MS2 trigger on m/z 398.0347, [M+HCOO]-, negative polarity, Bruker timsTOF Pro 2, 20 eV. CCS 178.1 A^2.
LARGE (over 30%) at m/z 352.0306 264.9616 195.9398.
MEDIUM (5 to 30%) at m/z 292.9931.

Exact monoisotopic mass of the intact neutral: 353.0375. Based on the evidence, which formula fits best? C14H16BrN3O3. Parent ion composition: C15H17BrN3O5-. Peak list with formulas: 352.0306 C14H15BrN3O3-, 292.9931 C12H10BrN2O2-, 264.9616 C10H6BrN2O2-, 195.9398 C7H3BrNO-. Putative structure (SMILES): NC(=O)CC1(O)CCCN(c2noc3ccc(Br)cc23)C1. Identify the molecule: 2-[1-(5-bromo-1,2-benzoxazol-3-yl)-3-hydroxypiperidin-3-yl]acetamide.
